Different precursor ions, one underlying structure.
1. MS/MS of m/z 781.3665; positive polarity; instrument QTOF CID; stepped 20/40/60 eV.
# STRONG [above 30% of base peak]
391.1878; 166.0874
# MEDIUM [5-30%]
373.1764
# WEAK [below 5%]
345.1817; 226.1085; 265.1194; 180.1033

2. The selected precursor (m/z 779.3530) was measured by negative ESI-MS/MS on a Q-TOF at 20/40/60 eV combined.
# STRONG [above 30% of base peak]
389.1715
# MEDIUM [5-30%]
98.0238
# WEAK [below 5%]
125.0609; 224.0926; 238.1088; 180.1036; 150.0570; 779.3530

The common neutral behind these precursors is 390.1796 from 781.3665 as [2M+H]+, 390.1801 from 779.3530 as [2M-H]-.
1. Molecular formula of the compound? C20H26N2O6
2. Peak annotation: from the [2M-H]- precursor, 389.1715 C20H25N2O6-; 224.0926 C11H14NO4-; 125.0609 C7H9O2-; 98.0238 C4H4NO2-
3. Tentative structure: COc1ccc(N2CC(C(=O)NC3CCC(C(=O)O)CC3)CC2=O)cc1OC
4. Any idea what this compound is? 4-[1-(3,4-dimethoxyphenyl)-5-oxopyrrolidine-3-amido]cyclohexane-1-carboxylic acid
